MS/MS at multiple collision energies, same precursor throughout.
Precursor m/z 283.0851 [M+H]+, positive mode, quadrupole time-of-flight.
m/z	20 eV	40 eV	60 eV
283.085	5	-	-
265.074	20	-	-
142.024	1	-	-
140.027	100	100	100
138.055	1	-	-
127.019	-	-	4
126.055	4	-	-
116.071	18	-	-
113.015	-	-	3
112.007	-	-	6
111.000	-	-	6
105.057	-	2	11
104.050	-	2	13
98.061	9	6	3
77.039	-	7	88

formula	C13H15ClN2O3
smiles	O=C(CNc1ccccc1Cl)NC1CC(C(=O)O)C1
